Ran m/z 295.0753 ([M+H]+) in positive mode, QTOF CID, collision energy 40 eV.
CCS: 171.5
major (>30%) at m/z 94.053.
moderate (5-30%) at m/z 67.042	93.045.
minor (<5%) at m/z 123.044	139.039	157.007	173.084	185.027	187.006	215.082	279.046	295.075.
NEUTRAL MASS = 294.0674
FRAGMENTS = 157.007 C5H5N2O2S+; 94.053 C5H6N2+; 93.045 C5H5N2+
FORMULA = C13H14N2O4S
SMILES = COc1ccc(S(=O)(=O)Nc2cccnc2)cc1OC
